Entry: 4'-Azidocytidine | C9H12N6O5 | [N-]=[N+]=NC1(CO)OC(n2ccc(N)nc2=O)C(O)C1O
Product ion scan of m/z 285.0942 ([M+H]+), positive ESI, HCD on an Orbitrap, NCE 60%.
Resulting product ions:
112.0503 100
95.0238 22
69.0445 9
94.0398 3
61.0282 3
